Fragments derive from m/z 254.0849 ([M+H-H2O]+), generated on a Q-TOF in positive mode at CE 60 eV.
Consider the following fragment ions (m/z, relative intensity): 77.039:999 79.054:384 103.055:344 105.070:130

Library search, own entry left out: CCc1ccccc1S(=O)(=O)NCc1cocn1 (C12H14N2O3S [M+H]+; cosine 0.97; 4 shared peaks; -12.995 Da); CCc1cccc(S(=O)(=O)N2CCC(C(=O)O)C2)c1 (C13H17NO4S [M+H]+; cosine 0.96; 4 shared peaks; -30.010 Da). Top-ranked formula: C12H17NO4S. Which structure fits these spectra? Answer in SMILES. Cc1ccc(C)c(S(=O)(=O)NCCCC(=O)O)c1. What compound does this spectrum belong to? 4-(2,5-dimethylbenzenesulfonamido)butanoic acid.
